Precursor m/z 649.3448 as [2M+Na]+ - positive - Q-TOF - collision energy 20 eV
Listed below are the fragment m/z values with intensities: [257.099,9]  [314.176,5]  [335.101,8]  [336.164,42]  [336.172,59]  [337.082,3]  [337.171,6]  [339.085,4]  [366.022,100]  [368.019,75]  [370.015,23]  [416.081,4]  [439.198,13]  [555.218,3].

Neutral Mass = 313.1790
Formula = C18H23N3O2
Rdbe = 9
